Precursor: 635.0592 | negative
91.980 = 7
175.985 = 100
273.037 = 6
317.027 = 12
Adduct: [2M-H]-
Formula: C11H14N2O5S2
Smiles: CNS(=O)(=O)c1csc(C(=O)N2CCC(C(=O)O)C2)c1
Instrument: Bruker timsTOF Pro 2
Collision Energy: 60 eV
Ccs: 241.7
